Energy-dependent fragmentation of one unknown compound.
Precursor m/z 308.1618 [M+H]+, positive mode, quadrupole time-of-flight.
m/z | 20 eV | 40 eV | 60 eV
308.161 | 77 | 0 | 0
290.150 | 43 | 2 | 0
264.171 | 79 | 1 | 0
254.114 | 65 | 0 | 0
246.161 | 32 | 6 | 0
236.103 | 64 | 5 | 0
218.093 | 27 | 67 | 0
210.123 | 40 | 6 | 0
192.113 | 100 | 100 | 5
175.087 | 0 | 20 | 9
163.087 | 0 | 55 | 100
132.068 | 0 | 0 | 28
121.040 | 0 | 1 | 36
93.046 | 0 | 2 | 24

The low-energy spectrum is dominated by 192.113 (C10H14N3O+), the high-energy spectrum by 163.087 (C9H11N2O+).
Q: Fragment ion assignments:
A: 290.150 C15H20N3O3+, 264.171 C14H22N3O2+, 254.114 C11H16N3O4+, 246.161 C14H20N3O+, 236.103 C11H14N3O3+, 218.093 C11H12N3O2+, 210.123 C10H16N3O2+, 192.113 C10H14N3O+
Q: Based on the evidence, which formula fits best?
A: C15H21N3O4
Q: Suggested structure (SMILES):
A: Cc1nc(C2CCCN(C(=O)OCC3CC3)C2)[nH]c1C(=O)O
